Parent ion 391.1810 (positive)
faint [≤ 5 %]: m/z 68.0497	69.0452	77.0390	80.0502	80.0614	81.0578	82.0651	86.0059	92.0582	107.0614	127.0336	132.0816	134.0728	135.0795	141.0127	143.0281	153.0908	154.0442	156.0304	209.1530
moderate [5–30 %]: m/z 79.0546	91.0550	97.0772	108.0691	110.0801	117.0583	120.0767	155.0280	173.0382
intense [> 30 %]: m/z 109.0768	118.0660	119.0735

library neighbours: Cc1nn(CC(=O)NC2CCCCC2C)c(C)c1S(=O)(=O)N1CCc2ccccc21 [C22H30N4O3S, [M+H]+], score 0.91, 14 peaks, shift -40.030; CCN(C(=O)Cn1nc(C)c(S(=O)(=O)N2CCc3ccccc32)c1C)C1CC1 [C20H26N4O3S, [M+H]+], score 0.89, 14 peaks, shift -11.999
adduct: [M+H]+
neutral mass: 390.1726
candidate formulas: C19H26N4O3S (+3.0 ppm), C12H29ClFN6O3P (+6.6 ppm), C19H29ClF2N2S (+7.5 ppm), C19H23FN4O4 (+8.7 ppm); 105 CHNOPSFCl formulas within 10 ppm
formula: C19H26N4O3S
smiles: CCC(C)NC(=O)Cn1nc(C)c(S(=O)(=O)N2CCc3ccccc32)c1C
name: N-(butan-2-yl)-2-[4-(2,3-dihydro-1H-indole-1-sulfonyl)-3,5-dimethyl-1H-pyrazol-1-yl]acetamide
instrument: Bruker timsTOF Pro 2
collision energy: 60 eV
ccs: 196.8
